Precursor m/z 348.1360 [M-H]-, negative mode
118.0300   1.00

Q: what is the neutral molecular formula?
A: C20H19N3O3
Q: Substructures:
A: nitrile; urea; benzene ring
Q: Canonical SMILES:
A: Cc1ccc2c(c1)C(NC(=O)N1CC(Oc3ccc(C#N)cc3)C1)CO2
Q: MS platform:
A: Bruker timsTOF Pro 2
Q: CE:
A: 20 eV
Q: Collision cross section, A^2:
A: 194.3
